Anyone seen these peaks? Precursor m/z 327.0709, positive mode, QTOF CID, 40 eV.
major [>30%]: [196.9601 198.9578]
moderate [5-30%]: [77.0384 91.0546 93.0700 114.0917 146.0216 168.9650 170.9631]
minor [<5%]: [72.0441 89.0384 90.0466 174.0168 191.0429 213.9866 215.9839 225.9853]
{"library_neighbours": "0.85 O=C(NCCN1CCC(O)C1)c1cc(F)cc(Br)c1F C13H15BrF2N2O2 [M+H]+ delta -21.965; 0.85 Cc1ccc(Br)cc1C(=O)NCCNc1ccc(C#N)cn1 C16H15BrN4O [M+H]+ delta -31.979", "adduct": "[M+H]+", "formula": "C14H19BrN2O2", "groups": "amide, benzene ring, aryl bromide", "smiles": "CCCNC(=O)CCNC(=O)c1cc(C)cc(Br)c1"}
